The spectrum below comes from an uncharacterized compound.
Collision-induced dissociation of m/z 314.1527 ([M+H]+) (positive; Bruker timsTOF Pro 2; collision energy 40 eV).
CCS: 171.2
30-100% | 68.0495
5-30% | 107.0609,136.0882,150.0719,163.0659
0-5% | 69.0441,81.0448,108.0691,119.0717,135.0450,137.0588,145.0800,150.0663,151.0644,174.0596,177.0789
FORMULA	C15H16FN7
GROUPS	tertiary amine, benzene ring, pyrazole, aryl fluoride
SMILES	c1(C)ccc(F)c(-n2nnnc2CN2CC(n3cccn3)C2)c1
